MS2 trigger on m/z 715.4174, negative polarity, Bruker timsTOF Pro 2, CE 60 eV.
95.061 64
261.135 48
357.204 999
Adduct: [2M-H]-
Formula: C18H26N6O2
Rdbe: 9
Smiles: C(=O)(NCC1CCC(=O)N(CC)C1c1cnn(C)c1)c1n[nH]c(C)c1C
